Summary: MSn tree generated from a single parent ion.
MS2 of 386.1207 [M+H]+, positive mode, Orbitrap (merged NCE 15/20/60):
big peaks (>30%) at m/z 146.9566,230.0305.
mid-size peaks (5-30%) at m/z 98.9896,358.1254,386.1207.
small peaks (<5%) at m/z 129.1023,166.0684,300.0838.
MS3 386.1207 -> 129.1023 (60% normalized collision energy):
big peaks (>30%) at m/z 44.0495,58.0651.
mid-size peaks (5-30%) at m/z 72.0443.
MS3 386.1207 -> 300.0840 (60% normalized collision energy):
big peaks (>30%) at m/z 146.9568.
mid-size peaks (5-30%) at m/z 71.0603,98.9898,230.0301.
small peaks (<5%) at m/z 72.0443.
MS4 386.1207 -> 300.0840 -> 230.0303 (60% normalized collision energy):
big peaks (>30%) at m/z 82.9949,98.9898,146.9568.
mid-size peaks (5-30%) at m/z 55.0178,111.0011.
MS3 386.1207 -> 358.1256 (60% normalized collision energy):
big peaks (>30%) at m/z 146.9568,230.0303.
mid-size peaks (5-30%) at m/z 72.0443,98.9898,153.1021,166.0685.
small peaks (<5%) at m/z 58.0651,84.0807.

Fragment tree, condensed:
C16H24N3O4S2+ -(C10H11NO3S2)-> C6H13N2O+
C16H24N3O4S2+ -(C4H6O2)-> C12H18N3O2S2+ -(C3H6N2)-> C9H12NO2S2+
C16H24N3O4S2+ -(CO)-> C15H24N3O3S2+
1. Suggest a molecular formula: C16H23N3O4S2
2. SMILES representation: CC1(C)C(=O)NCCN1C(=O)C1CCCCN1S(=O)(=O)c1cccs1
